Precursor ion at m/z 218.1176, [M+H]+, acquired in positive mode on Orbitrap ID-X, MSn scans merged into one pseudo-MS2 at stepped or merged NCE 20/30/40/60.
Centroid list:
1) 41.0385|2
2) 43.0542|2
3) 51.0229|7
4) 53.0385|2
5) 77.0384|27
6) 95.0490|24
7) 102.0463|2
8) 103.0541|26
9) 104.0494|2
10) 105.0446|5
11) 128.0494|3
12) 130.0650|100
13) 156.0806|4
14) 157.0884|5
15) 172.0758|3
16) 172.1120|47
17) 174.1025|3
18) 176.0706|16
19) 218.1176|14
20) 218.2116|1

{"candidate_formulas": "C13H15NO2 (+0.2 ppm), C6H15N7S (-3.0 ppm), C8H16ClN5 (+4.1 ppm)", "formula": "C13H15NO2", "diagnostic_ions": "130.0650 = indolylmethyl (quinolinium); 77.0384 = phenyl", "smiles": "CC(C)n1cc(CC(=O)O)c2ccccc21"}
